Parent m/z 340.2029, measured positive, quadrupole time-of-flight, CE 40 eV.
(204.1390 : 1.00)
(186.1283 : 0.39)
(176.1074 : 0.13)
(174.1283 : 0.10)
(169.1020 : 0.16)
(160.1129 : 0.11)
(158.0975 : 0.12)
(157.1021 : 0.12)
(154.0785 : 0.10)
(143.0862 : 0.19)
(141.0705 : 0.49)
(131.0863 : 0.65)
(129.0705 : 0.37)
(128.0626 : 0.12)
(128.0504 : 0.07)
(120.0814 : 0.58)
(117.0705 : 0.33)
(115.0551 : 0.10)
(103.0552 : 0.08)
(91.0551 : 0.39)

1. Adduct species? [M+H]+
2. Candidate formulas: C12H27ClFN7O (+1.9 ppm), C20H25N3O2 (+2.8 ppm), C13H30FN5S2 (+8.7 ppm), C14H30ClN3O4 (+9.3 ppm); 29 CHNOPSFCl formulas within 10 ppm
3. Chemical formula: C20H25N3O2
4. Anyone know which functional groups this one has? nitrile, urea, benzene ring, pyrrolidine
5. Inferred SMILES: N#CC1(CNC(=O)N2CC(c3ccccc3)C3COCCC32)CCC1
